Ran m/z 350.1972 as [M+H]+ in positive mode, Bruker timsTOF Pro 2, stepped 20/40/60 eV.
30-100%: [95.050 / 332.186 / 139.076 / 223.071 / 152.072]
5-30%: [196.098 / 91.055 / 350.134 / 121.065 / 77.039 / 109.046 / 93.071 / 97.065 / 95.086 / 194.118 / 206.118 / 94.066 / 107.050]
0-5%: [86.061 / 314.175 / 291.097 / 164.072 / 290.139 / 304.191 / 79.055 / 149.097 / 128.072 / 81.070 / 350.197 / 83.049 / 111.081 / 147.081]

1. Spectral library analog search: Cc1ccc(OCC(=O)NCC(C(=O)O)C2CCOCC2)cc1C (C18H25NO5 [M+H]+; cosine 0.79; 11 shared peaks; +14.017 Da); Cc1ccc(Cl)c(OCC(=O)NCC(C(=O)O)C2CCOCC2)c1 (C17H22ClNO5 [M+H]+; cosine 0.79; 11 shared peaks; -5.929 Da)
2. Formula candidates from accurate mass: C16H28FNO6 (-0.4 ppm), C19H27NO5 (+2.9 ppm), C9H25F2N7O5 (+4.0 ppm), C9H26ClF2N9O (-5.1 ppm), C16H31NO5S (-6.8 ppm); 28 CHNOPSFCl formulas within 10 ppm
3. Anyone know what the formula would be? C19H27NO5
4. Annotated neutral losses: H2O (water) to 332.186
5. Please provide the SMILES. CC(C)c1ccccc1OCC(=O)NCC(C(=O)O)C1CCOCC1
